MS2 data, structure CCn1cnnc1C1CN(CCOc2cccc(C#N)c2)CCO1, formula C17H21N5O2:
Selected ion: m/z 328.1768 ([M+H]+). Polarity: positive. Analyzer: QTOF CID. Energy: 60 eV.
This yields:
[70.0404, 70](C2H4N3+) [85.0522, 53] [91.0548, 100](C7H7+) [96.0565, 44](C4H6N3+) [102.0344, 84](C7H4N+) [112.0765, 28](C6H10NO+) [116.0500, 79](C8H6N+) [117.0572, 43](C8H7N+) [118.0654, 91](C8H8N+) [119.0496, 27](C8H7O+) [128.0498, 44](C9H6N+) [146.0608, 51](C9H8NO+)
